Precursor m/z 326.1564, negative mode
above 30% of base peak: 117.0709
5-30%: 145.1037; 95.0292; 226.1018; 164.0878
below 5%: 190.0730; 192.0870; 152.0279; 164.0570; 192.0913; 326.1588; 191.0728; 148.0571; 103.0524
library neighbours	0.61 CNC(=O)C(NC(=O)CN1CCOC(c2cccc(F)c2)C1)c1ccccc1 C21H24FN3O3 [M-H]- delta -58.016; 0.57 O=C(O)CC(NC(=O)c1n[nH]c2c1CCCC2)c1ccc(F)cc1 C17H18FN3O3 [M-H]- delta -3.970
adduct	[M-H]-
candidate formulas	C14H30ClNO3S (+0.6 ppm), C20H22FNO2 (+0.7 ppm), C10H20F3N7O2 (+1.9 ppm); 33 CHNOPSFCl formulas within 10 ppm
formula	C20H22FNO2
rdbe	10
name	2-[(2,2-dimethyl-4-phenylpyrrolidin-1-yl)methyl]-5-fluorobenzoic acid
smiles	CC1(C)CC(c2ccccc2)CN1Cc1ccc(F)cc1C(=O)O
instrument	Bruker timsTOF Pro 2
collision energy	40 eV
ccs	180.7
